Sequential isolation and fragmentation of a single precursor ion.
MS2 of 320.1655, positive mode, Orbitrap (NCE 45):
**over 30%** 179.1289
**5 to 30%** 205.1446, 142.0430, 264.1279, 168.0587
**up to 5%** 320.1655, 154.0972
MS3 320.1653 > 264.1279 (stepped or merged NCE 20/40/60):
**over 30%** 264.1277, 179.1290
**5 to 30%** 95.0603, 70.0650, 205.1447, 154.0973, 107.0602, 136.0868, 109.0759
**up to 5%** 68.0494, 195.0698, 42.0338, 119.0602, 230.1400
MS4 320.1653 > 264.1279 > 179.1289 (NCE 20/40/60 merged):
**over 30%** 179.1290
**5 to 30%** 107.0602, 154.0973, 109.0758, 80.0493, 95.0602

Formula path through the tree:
C14H22N7S+ -(C2H4N2)-> C12H18N5S+ -(C3H3NS)-> C9H15N4+
Question: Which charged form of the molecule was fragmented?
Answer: [M+H]+
Question: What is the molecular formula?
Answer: C14H21N7S
Question: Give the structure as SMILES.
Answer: Cc1cc(N(C)C)nc(N2CCN(c3nnc(C)s3)CC2)n1
